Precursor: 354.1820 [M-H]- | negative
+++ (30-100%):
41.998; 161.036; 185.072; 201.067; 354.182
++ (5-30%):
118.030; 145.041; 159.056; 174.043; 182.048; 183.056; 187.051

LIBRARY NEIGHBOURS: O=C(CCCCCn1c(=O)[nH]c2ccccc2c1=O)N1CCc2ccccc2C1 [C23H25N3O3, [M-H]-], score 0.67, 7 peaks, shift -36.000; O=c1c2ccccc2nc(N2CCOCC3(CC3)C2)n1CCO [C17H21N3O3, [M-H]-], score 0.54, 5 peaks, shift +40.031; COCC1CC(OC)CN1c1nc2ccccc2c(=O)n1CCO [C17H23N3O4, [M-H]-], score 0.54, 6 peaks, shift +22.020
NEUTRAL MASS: 355.1896
FORMULA: C20H25N3O3
PRECURSOR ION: C20H24N3O3-
FRAGMENTS: 201.067 C11H9N2O2-; 187.051 C10H7N2O2-; 185.072 C11H9N2O-; 161.036 C8H5N2O2-; 41.998 CNO-
GROUPS: amide; benzene ring; pyrimidine
SMILES: O=C(CCCn1c(=O)[nH]c2ccccc2c1=O)NCCC1=CCCCC1
INSTRUMENT: Orbitrap ID-X, MSn scans merged into one pseudo-MS2
COLLISION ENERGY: merged NCE 20/40/60
